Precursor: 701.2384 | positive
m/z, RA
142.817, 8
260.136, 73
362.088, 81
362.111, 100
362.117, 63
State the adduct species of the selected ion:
[2M+Na]+
Elemental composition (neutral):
C15H21N3O4S
Identify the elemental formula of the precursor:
C30H42N6NaO8S2+
Which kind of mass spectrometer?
Bruker timsTOF Pro 2
Energy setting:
40 eV
Collision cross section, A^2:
248.8
